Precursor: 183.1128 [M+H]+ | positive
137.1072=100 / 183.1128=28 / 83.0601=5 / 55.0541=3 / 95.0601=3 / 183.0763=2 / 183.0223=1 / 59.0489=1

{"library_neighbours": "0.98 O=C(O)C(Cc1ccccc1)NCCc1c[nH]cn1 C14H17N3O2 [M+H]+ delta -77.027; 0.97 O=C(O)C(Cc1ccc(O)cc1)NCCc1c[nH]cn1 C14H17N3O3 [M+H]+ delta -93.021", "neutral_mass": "182.1055", "formula": "C9H14N2O2", "fragments": "137.1072 C8H13N2+; 83.0601 C4H7N2+; 55.0541 C4H7+", "neutral_losses": "CH2O2 (formic acid (or H2O + CO)) to 137.1072", "smiles": "C(C(=O)O)(C(C)C)n1cc(C)cn1", "instrument": "Orbitrap ID-X", "collision_energy": "NCE 20"}
